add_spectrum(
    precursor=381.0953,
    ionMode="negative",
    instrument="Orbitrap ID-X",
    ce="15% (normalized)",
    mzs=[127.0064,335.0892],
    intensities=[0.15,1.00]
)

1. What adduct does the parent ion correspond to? [M+HCOO]-
2. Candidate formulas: C12H17FN2O8 (+0.6 ppm), C13H16ClF3N4O (+1.9 ppm), C13H21FN2O3S2 (-2.0 ppm); 48 CHNOPSFCl formulas within 5 ppm
3. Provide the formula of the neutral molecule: C13H16ClF3N4O
4. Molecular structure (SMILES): O=C(NCC1CCN(CC(F)(F)F)C1)Nc1cncc(Cl)c1
